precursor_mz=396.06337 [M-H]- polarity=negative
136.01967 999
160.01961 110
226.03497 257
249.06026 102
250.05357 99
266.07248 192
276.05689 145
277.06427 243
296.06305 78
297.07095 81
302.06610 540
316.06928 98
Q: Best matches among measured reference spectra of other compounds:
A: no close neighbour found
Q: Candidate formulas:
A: C15H11N9O3S (+0.2 ppm), C17H14F3N3O3S (-0.4 ppm), C11H17Cl2F4N5O2 (+2.8 ppm), C14H16ClN7O3S (-4.4 ppm); 100 CHNOPSFCl formulas within 5 ppm
Q: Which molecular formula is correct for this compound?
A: C17H14F3N3O3S
Q: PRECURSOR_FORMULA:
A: C17H13F3N3O3S-
Q: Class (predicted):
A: Organoheterocyclic compounds > Azoles > Pyrazoles
Q: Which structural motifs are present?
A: methoxy, sulfonamide, benzene ring, pyrazole, aryl fluoride
Q: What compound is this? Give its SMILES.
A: COc1ccc(-c2cc(C(F)F)nn2-c2ccc(S(N)(=O)=O)cc2)cc1F
Q: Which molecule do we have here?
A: Deracoxib
Q: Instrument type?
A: Orbitrap ID-X
Q: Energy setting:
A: NCE 60
